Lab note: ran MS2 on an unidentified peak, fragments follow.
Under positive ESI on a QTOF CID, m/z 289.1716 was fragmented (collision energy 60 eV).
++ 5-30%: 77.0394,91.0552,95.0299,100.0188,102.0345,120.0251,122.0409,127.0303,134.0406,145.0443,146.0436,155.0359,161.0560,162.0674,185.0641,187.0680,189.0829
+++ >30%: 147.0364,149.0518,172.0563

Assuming [M+H]+, subtracting the adduct gives 289.1716 - 1.0073 = 288.1643 Da for the neutral.
16 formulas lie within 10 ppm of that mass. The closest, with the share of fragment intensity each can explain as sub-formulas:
C17H21FN2O +1.8 ppm, 93%
C16H26ClFO -4.5 ppm, 44%
C9H20N8O3 -5.3 ppm, 45%
C12H24N4O2S +8.1 ppm, 72%
No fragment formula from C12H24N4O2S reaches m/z 95.0299, yet C17H21FN2O explains it as C6H4F+.
Top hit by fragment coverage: C17H21FN2O [+1.8 ppm, RDBE 8]
Can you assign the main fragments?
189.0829 C11H10FN2+, loss of C6H12O
172.0563 C11H7FN+, loss of C6H15NO
149.0518 C8H6FN2+, loss of C9H16O
147.0364 C8H4FN2+, loss of C9H18O
134.0406 C8H5FN+, loss of C9H17NO
122.0409 C7H5FN+, loss of C10H17NO
120.0251 C7H3FN+, loss of C10H19NO
Assign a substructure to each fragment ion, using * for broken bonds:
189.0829 *C1CCCN1c1cccc(F)c1C#N
149.0518 *CN(*)c1cccc(F)c1C#N
147.0364 *CN(*)c1cccc(F)c1C#N
122.0409 *c1cccc(F)c1C#N
Annotation: N#Cc1c(F)cccc1N1CCCC1C1CCCCC1O, C17H21FN2O
Alternative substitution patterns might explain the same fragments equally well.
